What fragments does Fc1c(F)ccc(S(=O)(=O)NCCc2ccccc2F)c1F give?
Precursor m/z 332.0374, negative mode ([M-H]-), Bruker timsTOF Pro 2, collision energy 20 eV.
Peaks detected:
intense, >30%: [312.032 [C14H9F3NO2S-]	332.038 [C14H10F4NO2S-]]
moderate, 5-30%: [202.986 [C7H3F2NO2S-]	228.064	184.975 [C7HF2NOS-]	194.973 [C6H2F3O2S-]	176.983 [C6H3F2O2S-]	116.050 [C8H6N-]]
